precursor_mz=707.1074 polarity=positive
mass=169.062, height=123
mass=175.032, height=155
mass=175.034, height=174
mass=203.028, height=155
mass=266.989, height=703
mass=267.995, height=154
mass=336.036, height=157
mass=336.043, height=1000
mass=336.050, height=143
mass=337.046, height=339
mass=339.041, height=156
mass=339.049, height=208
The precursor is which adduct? [2M+H]+
Molecular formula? C16H16ClNO4S
Q: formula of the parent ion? C32H33Cl2N2O8S2+
Molecular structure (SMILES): O=S(=O)(NC1(CO)CC1)c1ccc(Oc2ccccc2)c(Cl)c1
Which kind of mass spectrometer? Bruker timsTOF Pro 2
Which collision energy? 20/40/60 eV combined
Collision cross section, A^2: 274.1
